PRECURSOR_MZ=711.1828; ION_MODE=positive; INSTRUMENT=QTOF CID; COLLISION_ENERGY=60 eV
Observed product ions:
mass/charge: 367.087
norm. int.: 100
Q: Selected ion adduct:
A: [2M+Na]+
Q: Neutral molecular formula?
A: C18H14F2N2O3
